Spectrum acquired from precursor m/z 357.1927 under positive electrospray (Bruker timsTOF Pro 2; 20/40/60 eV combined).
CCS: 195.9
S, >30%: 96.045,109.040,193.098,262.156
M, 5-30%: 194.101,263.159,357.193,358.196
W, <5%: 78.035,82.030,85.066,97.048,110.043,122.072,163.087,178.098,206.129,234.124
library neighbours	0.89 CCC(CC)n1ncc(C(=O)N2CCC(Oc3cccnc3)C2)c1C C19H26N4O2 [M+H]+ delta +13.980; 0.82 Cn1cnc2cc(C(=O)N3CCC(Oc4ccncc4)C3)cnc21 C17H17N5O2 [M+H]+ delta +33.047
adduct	[M+H]+
neutral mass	356.1848
candidate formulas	C19H24N4O3 (+1.6 ppm), C15H29FO8 (+2.2 ppm), C17H21FN8 (-5.3 ppm); 52 CHNOPSFCl formulas within 10 ppm
formula	C19H24N4O3
smiles	Cc1c(C(=O)N2CCC(Oc3ccncc3)C2)cnn1C1CCOCC1
